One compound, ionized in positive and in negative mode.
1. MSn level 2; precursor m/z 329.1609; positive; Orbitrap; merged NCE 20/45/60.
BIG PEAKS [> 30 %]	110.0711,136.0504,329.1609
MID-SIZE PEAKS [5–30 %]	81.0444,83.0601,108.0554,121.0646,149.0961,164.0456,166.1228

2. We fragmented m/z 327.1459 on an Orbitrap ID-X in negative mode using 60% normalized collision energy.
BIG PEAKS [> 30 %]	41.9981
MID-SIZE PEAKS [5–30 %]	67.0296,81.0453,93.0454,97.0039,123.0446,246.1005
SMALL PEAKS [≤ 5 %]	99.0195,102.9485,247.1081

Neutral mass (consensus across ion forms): 328.1536 from 329.1609 as [M+H]+, 328.1532 from 327.1459 as [M-H]-
Question: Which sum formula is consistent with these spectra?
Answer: C17H20N4O3
Question: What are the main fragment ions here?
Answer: from the [M-H]- precursor, 246.1005 C13H14N2O3-; 97.0039 C3HN2O2-; 93.0454 C5H5N2-; 67.0296 C3H3N2-; 41.9981 CNO-
Question: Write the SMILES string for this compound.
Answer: COc1cccc(CCCN2C(=O)NC(Cc3cnc[nH]3)C2=O)c1
